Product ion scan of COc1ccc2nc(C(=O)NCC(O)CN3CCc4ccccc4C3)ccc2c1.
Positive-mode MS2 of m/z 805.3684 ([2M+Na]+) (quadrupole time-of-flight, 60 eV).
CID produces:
<peak_list>
  <peak mz="137.133" intensity="6"/>
  <peak mz="189.136" intensity="9"/>
  <peak mz="189.140" intensity="3"/>
  <peak mz="190.146" intensity="4"/>
  <peak mz="281.095" intensity="2"/>
  <peak mz="414.178" intensity="100"/>
</peak_list>
Ion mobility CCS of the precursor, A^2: 285.6
